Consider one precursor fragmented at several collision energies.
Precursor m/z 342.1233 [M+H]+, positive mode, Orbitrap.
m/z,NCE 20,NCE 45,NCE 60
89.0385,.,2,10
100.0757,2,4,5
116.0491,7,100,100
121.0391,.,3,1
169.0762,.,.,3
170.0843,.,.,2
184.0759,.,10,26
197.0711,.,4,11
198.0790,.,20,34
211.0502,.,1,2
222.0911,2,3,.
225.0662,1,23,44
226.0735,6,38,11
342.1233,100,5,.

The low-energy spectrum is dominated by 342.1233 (C21H16N3O2+), the high-energy spectrum by 116.0491 (C8H6N+).
Q: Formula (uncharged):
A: C21H15N3O2
Q: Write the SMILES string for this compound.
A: c1cc(C)cc2c1Oc1ncccc1C(=O)N2Cc1ccc(C#N)cc1
Q: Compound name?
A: 4-{[8-methyl-5-oxopyrido[2,3-b][1,5]benzoxazepin-6(5H)-yl]methyl}benzonitrile
